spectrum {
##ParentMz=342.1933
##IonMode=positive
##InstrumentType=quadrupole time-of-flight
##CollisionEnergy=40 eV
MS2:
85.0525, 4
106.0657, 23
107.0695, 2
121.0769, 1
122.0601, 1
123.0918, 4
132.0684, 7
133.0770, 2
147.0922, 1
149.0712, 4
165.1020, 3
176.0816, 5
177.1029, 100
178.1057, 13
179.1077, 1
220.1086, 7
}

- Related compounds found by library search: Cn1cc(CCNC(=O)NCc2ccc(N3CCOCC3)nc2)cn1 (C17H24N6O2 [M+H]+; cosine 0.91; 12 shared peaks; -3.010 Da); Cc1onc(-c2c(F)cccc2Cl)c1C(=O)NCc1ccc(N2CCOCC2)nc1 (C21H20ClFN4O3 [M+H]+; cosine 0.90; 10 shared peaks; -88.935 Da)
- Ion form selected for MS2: [M+H]+
- Proposed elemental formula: C18H23N5O2
- Main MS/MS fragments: 177.1029 C10H13N2O+, 132.0684 C8H8N2+, 106.0657 C7H8N+
- The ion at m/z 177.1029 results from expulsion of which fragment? C8H11N3O
- Substructures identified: urea; pyridine; morpholine
- Output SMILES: CC(NC(=O)NCc1ccc(N2CCOCC2)nc1)c1ccccn1
